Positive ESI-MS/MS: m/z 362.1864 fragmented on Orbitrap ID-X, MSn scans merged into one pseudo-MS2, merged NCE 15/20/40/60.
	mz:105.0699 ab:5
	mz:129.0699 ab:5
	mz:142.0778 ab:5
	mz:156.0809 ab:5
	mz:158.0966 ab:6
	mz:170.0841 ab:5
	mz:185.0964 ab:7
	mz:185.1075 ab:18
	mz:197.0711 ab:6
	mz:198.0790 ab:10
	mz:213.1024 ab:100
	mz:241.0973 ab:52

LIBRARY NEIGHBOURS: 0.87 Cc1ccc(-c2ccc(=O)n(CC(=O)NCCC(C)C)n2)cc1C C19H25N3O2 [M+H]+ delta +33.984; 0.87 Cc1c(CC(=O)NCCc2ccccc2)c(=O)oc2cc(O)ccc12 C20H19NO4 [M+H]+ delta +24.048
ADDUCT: [M+H]+
NEUTRAL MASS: 361.1790
FORMULA: C22H23N3O2
GROUPS: amide; benzene ring
SMILES: n1c(-c2ccc(C)c(C)c2)ccc(=O)n1CC(=O)N(CC)c1ccccc1
